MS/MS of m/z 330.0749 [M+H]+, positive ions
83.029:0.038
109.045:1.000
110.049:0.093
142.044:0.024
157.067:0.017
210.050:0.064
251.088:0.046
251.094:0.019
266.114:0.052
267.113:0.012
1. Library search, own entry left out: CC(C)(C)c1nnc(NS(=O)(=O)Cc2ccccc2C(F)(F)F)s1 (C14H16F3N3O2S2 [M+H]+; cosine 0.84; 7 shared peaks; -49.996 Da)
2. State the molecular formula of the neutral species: C13H16FN3O2S2
3. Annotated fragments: 109.045 C7H6F+
4. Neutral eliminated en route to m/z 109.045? C6H11N3O2S2
5. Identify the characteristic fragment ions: 109.045 = fluorobenzyl
6. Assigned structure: CC(C)(C)c1nnc(NS(=O)(=O)Cc2cccc(F)c2)s1
7. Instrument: Bruker timsTOF Pro 2
8. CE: 40 eV
9. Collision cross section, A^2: 167.0
